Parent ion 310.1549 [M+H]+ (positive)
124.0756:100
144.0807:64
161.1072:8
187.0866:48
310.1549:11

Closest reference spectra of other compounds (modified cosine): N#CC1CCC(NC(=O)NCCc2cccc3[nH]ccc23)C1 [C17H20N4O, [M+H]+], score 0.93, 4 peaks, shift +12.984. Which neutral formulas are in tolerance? C18H19N3O2 (-0.3 ppm), C15H23ClF3N (+1.7 ppm), C11H19N9S (-2.6 ppm); 14 CHNOPSFCl formulas within 5 ppm. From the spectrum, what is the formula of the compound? C18H19N3O2. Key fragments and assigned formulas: 187.0866 C11H11N2O+; 161.1072 C10H13N2+; 144.0807 C10H10N+; 124.0756 C7H10NO+. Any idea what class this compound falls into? Benzenoids > Benzene and substituted derivatives. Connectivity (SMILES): COc1ccccc1NC(=O)NCCc1c[nH]c2ccccc12. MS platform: Orbitrap ID-X. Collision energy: NCE 15%.
